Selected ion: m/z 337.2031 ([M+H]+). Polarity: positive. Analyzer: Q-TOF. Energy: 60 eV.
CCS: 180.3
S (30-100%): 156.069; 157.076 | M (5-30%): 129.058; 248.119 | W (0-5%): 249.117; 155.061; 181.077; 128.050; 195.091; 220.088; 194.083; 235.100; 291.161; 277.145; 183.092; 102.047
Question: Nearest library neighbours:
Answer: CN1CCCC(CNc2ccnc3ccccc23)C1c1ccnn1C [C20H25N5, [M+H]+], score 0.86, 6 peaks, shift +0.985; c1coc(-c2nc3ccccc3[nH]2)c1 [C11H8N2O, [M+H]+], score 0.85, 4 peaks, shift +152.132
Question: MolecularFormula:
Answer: C20H24N4O
Question: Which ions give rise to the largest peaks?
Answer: 157.076 C10H9N2+, 156.069 C10H8N2+, 129.058 C9H7N+
Question: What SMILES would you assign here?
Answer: Cc1nn(C)c(C)c1C1OCCC1CNc1ccnc2ccccc12
